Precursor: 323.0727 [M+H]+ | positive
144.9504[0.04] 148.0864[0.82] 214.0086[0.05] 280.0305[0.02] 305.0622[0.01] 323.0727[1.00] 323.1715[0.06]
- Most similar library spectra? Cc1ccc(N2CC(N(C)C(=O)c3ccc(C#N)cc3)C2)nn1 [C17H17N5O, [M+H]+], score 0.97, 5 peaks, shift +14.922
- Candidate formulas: C14H15ClN4OS (-0.3 ppm), C16H12F2O5 (+0.4 ppm), C9H20FO7PS (+0.9 ppm), C6H17Cl2FN8S (-1.2 ppm), C11H15F5O3S (-2.4 ppm); 45 CHNOPSFCl formulas within 5 ppm
- So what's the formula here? C14H15ClN4OS
- Annotated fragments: 214.0086 C9H9ClNOS+; 148.0864 C8H10N3+; 144.9504 C5H2ClOS+
- Rings/DBs: 9
- Inferred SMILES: Cc1ccc(N2CC(N(C)C(=O)c3ccc(Cl)s3)C2)nn1
- Instrument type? Orbitrap ID-X
- Which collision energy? NCE 20
